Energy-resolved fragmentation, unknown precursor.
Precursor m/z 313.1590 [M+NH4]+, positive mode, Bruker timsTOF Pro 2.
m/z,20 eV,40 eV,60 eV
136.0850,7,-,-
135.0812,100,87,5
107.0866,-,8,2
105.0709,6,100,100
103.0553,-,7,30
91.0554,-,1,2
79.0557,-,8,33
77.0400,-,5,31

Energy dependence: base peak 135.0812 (C9H11O+) at low CE -> 105.0709 (C8H9+) at high CE.
Q: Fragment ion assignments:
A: 135.0812 C9H11O+; 105.0709 C8H9+; 103.0553 C8H7+; 79.0557 C6H7+; 77.0400 C6H5+
Q: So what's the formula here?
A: C15H21NO3S
Q: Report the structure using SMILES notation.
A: COc1ccc(C)cc1CS(=O)(=O)CCC(C)(C)C#N
